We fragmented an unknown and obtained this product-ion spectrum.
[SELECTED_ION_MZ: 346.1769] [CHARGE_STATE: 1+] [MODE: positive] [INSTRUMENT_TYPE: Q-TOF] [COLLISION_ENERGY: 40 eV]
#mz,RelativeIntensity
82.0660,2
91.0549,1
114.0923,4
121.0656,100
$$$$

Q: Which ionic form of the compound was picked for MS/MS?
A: [M+H]+
Q: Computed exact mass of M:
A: 345.1689
Q: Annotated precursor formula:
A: C18H24N3O4+
Q: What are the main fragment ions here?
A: 121.0656 C8H9O+, 114.0923 C6H12NO+
Q: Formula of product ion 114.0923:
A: C6H12NO+
Q: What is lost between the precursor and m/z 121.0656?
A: C10H15N3O3
Q: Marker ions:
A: 121.0656 = methoxybenzyl
Q: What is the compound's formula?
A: C18H23N3O4
Q: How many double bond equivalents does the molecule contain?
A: 9
Q: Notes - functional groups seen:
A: amide; alcohol; methoxy; benzene ring; pyrrolidine; pyrazole
Q: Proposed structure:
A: COc1ccc(Cn2cc(C(=O)N3CC(OC)CC3CO)cn2)cc1
Q: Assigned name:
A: [(2S,4S)-4-methoxy-1-{1-[(4-methoxyphenyl)methyl]-1H-pyrazole-4-carbonyl}pyrrolidin-2-yl]methanol
